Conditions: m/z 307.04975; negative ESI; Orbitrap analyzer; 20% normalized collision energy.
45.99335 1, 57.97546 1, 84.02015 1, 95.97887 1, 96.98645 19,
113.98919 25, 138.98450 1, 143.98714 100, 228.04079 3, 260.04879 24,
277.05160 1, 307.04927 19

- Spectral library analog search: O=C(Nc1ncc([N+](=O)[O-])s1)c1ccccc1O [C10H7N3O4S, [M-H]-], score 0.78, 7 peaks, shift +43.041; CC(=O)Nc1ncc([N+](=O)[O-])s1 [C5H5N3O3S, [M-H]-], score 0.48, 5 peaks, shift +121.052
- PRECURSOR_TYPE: [M-H]-
- What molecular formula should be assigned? C12H12N4O4S
- what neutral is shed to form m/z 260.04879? HNO2
- Identified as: AR-A014418
- Top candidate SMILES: [O-][N+](=O)c1cnc(NC(=O)NCc2ccc(OC)cc2)s1
